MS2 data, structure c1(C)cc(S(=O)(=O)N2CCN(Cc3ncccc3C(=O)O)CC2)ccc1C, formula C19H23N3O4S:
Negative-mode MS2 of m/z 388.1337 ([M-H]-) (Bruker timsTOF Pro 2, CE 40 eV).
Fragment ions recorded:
104.0623:5; 105.0691:4; 118.0660:5; 119.0725:4; 120.0808:6; 133.0766:13; 168.0252:43; 169.0329:100; 184.0434:53; 210.0583:12; 344.1430:47
